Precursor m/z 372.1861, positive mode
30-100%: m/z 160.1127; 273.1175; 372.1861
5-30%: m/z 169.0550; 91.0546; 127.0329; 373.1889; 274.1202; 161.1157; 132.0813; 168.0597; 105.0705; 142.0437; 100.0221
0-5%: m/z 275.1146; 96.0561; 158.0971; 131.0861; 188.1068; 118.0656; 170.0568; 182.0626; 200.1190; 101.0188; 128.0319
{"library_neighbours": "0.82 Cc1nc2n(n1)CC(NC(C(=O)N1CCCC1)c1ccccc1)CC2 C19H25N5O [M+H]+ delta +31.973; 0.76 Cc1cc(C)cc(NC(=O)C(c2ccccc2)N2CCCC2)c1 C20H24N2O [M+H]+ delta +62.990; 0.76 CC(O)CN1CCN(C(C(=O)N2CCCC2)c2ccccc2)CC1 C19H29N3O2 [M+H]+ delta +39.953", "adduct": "[M+H]+", "formula": "C19H25N5OS", "precursor_ion": "C19H26N5OS+", "fragments": "273.1175 C14H17N4S+, 169.0550 C6H9N4S+, 168.0597 C7H10N3S+, 160.1127 C11H14N+, 142.0437 C5H8N3S+, 132.0813 C9H10N+, 127.0329 C5H7N2S+, 91.0546 C7H7+", "smiles": "Cc1nsc(N2CCN(C(C(=O)N3CCCC3)c3ccccc3)CC2)n1", "instrument": "Bruker timsTOF Pro 2", "collision_energy": "20/40/60 eV combined", "ccs": "194.0"}
